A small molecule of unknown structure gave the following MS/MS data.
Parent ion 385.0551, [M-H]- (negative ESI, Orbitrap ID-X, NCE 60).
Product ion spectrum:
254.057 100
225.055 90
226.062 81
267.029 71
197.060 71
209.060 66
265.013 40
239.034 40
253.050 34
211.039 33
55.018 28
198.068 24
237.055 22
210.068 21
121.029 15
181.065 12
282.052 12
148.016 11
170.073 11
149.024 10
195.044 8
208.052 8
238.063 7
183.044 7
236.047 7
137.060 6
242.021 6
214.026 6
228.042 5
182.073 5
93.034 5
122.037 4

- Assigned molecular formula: C19H14O9
- What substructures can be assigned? lactone, aldehyde, phenol, alcohol, methoxy, benzene ring
- Putative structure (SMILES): COc1cc(C)c2c(c1C=O)Oc1c(c(C)c(O)c3c1C(O)OC3=O)OC2=O
- Name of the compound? Stictic acid
- What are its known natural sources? Lobaria pulmonaria, Stereocaulon alpinum, Ramalina siliquosa, among others
